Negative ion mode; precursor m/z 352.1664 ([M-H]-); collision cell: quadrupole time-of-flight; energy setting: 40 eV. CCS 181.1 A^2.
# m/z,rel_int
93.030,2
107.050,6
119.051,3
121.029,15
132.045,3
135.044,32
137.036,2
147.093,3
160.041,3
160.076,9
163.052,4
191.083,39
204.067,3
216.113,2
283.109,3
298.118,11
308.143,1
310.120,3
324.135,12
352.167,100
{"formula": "C20H23N3O3", "name": "3-{4-[4-(pyrrolidin-1-yl)pyridine-2-carbonyl]morpholin-2-yl}phenol", "smiles": "N1(c2ccnc(C(=O)N3CCOC(c4cccc(O)c4)C3)c2)CCCC1"}
